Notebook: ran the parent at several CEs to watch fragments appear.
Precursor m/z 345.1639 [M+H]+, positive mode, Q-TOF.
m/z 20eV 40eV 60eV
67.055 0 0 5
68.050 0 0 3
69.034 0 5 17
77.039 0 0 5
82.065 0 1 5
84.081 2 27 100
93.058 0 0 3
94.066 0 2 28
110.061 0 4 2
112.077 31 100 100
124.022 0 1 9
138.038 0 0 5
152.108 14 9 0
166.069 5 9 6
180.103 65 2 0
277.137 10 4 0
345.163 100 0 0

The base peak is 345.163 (C19H25N2O2S+) when the collision energy is low and 112.077 (C6H10NO+) when it is high.
FRAGMENTS	180.103 C10H14NO2+; 152.108 C9H14NO+; 112.077 C6H10NO+; 94.066 C6H8N+; 84.081 C5H10N+; 69.034 C4H5O+
FORMULA	C19H24N2O2S
SMILES	O=C(C1CC1)N1CCC(C(=O)N2CCCSc3ccccc32)CC1
